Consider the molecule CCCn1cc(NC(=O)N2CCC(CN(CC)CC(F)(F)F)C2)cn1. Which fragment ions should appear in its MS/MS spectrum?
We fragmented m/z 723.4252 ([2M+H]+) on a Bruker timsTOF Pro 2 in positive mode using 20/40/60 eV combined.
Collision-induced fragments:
140.068, 20 C5H9F3N+
152.082, 12 C7H10N3O+
211.142, 11 C9H18F3N2+
237.121, 36 C10H16F3N2O+
362.216, 100 C16H27F3N5O+
